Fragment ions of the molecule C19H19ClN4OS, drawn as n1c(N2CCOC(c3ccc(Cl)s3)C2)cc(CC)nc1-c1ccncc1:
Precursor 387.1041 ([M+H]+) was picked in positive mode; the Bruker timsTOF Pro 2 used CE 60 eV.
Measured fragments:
105.045 365 C6H5N2+
131.061 95 C8H7N2+
158.072 120 C9H8N3+
171.079 65
186.102 90 C11H12N3+
198.091 301
199.099 101
213.114 999 C12H13N4+
